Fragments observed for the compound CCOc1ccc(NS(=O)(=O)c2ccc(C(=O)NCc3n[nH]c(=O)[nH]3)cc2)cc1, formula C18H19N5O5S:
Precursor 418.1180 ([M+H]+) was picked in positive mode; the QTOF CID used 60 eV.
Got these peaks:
<peaks>
m/z 80.0500 (9) C5H6N+
m/z 81.0339 (5)
m/z 104.0256 (4)
m/z 108.0448 (100) C6H6NO+
m/z 109.0526 (88)
m/z 121.0291 (3)
m/z 136.0755 (6) C8H10NO+
m/z 137.0835 (21)
m/z 155.0713 (2)
m/z 166.0638 (2)
m/z 167.0723 (4)
m/z 183.0694 (10)
m/z 184.0757 (10)
m/z 212.1059 (3)
</peaks>
